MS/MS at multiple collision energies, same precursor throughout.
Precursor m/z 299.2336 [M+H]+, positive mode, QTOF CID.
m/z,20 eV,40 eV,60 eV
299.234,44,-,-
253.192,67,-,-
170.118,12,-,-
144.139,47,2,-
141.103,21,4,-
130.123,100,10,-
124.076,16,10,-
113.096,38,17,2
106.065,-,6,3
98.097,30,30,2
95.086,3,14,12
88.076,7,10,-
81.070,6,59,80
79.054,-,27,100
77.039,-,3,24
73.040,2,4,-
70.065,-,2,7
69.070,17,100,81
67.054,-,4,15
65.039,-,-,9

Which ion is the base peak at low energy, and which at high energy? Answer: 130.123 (C7H16NO+) and 79.054 (C6H7+), respectively.
- Peak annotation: 253.192 C14H25N2O2+, 170.118 C9H16NO2+, 144.139 C8H18NO+, 141.103 C7H13N2O+, 130.123 C7H16NO+, 124.076 C7H10NO+, 113.096 C7H13O+, 98.097 C6H12N+
- Which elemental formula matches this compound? C16H30N2O3
- What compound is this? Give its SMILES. CCOC1CC(CCNC(=O)NC2CC(C)OC(C)C2)C1
